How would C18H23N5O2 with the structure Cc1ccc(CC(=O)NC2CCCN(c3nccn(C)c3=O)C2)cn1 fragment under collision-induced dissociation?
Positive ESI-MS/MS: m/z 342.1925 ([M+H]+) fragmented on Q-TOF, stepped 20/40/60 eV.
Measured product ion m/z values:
**above 30% of base peak** 134.061 [C8H8NO+] / 138.067 [C6H8N3O+] / 164.083 [C8H10N3O+] / 192.114 [C10H14N3O+] / 209.141 [C10H17N4O+] / 342.193 [C18H24N5O2+]
**5-30%** 84.081 [C5H10N+] / 106.065 [C7H8N+] / 111.056 [C5H7N2O+] / 150.067 [C7H8N3O+] / 151.088 [C8H11N2O+] / 217.134 [C13H17N2O+]
**below 5%** 77.039 [C6H5+] / 79.054 / 80.050 [C5H6N+] / 83.060 [C4H7N2+] / 109.040 [C5H5N2O+] / 126.066 [C5H8N3O+] / 163.085 [C9H11N2O+] / 175.087 [C10H11N2O+]
Collision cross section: 177.6
